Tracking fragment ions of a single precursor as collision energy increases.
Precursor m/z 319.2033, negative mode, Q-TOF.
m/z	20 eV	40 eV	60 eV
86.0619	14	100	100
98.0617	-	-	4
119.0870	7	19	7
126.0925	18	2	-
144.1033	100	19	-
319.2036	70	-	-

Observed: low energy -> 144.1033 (C7H14NO2-) base peak; high energy -> 86.0619 (C4H8NO-) base peak.
adduct: [M-H]-
fragments: 144.1033 C7H14NO2-; 126.0925 C7H12NO-; 119.0870 C9H11-; 86.0619 C4H8NO-
formula: C18H28N2O3
smiles: c1cc(C)c(CCNC(=O)N(C)CC2(O)CCOCC2)c(C)c1
name: 1-[2-(2,6-dimethylphenyl)ethyl]-3-[(4-hydroxyoxan-4-yl)methyl]-3-methylurea
